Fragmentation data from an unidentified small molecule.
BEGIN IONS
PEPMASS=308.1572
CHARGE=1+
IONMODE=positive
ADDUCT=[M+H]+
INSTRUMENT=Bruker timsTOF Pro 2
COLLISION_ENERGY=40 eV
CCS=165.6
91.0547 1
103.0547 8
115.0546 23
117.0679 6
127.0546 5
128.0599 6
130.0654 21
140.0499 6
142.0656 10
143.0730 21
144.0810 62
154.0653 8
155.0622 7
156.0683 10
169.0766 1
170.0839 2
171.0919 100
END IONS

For [M+H]+ the neutral molecule weighs 308.1572 - 1.0073 = 307.1499.
Taking C16H19F2N3O from the 21 candidates at 10 ppm (+1.0 ppm error, RDBE 8).
Product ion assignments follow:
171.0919 C11H11N2+, loss of C5H9F2NO
144.0810 C10H10N+, loss of C6H10F2N2O
143.0730 C10H9N+, loss of C6H11F2N2O
130.0654 C9H8N+, loss of C7H12F2N2O
115.0546 C9H7+, loss of C7H13F2N3O
The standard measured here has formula C16H19F2N3O and structure Cn1nccc1-c1ccccc1CN1CCC(O)(C(F)F)C1.
